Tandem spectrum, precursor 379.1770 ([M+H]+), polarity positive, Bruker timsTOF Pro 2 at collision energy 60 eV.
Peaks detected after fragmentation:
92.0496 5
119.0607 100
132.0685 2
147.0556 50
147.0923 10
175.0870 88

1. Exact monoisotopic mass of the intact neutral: 378.1692
2. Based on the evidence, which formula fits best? C21H22N4O3
3. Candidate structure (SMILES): N(C(=O)Cn1c(=O)n(CC)c2ccccc21)c1cccc(C2CCC(=O)N2)c1
